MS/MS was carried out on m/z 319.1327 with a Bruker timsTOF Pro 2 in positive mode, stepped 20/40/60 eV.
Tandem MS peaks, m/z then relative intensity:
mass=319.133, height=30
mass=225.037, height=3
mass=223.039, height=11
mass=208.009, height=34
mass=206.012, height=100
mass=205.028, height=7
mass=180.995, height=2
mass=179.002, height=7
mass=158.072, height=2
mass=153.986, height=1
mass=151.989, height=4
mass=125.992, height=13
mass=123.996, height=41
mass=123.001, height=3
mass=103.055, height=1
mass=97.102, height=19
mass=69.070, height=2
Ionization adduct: [M+H-H2O]+. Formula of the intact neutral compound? C16H21ClN4O2. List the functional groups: amide, alcohol, benzene ring, aryl chloride. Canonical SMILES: CCC(NC(=O)c1cc(Cl)ccc1-n1cncn1)C(O)C(C)C.
